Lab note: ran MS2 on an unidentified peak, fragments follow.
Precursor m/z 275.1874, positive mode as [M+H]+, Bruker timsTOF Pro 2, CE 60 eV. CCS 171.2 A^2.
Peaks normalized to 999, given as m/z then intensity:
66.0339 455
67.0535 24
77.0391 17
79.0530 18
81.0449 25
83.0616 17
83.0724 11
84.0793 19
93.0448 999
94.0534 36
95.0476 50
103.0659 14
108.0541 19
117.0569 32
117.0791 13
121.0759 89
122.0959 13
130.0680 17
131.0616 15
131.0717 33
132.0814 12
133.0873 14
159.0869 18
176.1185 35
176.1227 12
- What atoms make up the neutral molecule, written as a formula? C15H22N4O
- Structure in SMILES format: O=C(NCC1CC1)C1(NCc2cncnc2)CCCC1
